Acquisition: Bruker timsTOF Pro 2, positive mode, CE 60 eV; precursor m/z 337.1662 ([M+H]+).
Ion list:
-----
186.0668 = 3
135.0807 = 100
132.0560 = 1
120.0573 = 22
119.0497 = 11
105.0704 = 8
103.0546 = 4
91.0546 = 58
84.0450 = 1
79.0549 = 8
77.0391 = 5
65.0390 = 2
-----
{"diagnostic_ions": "91.0546 = benzyl/tropylium; 77.0391 = phenyl", "formula": "C19H20N4O2", "smiles": "COc1ccc(CNc2ccc(-c3nc(C)cc(=O)[nH]3)cn2)cc1C", "name": "2-(6-{[(4-methoxy-3-methylphenyl)methyl]amino}pyridin-3-yl)-6-methyl-3,4-dihydropyrimidin-4-one"}
